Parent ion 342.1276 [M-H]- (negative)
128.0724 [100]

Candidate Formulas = C15H19F2N3O4 (+1.5 ppm), C9H22ClN7O5 (-6.5 ppm), C13H27ClNO5P (+9.7 ppm); 59 CHNOPSFCl formulas within 10 ppm
Formula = C15H19F2N3O4
Precursor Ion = C15H18F2N3O4-
Smiles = O=C(O)C1CCN(C(=O)NCc2cccnc2OCC(F)F)CC1
Name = 1-({[2-(2,2-difluoroethoxy)pyridin-3-yl]methyl}carbamoyl)piperidine-4-carboxylic acid
Instrument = Bruker timsTOF Pro 2
Collision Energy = 60 eV
Ccs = 186.2
